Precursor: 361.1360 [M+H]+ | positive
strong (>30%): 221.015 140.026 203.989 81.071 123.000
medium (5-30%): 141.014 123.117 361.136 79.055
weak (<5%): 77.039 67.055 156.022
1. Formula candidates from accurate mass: C16H23Cl2FN4 (+1.0 ppm), C16H25ClN2O3S (+3.6 ppm), C13H27Cl2FN4S (-8.4 ppm); 93 CHNOPSFCl formulas within 10 ppm
2. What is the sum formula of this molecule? C16H25ClN2O3S
3. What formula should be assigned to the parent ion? C16H26ClN2O3S+
4. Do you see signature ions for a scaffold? 77.039 = phenyl
5. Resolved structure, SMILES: CC(CO)(NCc1ccc(S(N)(=O)=O)c(Cl)c1)C1CCCCC1
6. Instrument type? Bruker timsTOF Pro 2
7. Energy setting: stepped 20/40/60 eV
